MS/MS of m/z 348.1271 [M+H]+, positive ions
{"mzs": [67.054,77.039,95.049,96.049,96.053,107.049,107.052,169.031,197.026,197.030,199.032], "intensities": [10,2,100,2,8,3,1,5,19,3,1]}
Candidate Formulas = C18H21NO4S (+2.0 ppm), C13H22ClN5O2S (+4.5 ppm), C15H25NO4S2 (-7.7 ppm), C22H13N5 (+7.9 ppm); 72 CHNOPSFCl formulas within 10 ppm
Formula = C18H21NO4S
Smiles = Cc1ccc(S(C)(=O)=O)cc1C(=O)N(C1CC1)C(C)c1ccco1
Instrument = Bruker timsTOF Pro 2
Collision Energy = 40 eV
Ccs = 191.9
